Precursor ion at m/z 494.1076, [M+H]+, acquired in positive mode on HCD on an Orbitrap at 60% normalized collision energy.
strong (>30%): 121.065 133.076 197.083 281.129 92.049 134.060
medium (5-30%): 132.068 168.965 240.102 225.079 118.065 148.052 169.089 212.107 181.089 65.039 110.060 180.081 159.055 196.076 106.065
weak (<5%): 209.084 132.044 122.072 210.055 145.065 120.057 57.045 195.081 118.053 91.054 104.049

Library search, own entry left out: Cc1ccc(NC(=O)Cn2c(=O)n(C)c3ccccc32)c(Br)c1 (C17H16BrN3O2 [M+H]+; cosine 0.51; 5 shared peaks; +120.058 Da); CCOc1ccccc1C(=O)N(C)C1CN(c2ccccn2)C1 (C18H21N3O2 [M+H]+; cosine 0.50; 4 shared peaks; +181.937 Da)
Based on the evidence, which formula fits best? C25H24BrN3O3
What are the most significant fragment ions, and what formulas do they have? 197.083 C13H11NO+; 133.076 C8H9N2+; 121.065 C8H9O+
Which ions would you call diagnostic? 121.065 = methoxybenzyl
RDBE: 15
Molecular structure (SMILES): COc1ccc(CC(=O)Nc2ccc(C(C)=NNC(=O)Cc3ccc(Br)cc3)cc2)cc1
